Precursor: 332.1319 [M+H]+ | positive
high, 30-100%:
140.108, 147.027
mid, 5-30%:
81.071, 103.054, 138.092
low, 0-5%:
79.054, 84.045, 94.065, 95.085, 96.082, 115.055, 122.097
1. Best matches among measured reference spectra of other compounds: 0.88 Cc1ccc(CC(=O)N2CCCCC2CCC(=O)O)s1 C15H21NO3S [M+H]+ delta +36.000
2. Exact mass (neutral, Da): 331.1242
3. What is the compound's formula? C18H21NO3S
4. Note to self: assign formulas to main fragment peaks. 147.027 C9H7S+, 140.108 C8H14NO+, 138.092 C8H12NO+
5. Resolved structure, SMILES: O=C(O)CCC1CCCCN1C(=O)Cc1csc2ccccc12
6. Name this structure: 3-{1-[2-(1-benzothiophen-3-yl)acetyl]piperidin-2-yl}propanoic acid
7. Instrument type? Bruker timsTOF Pro 2
8. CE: 60 eV
9. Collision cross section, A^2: 175.0
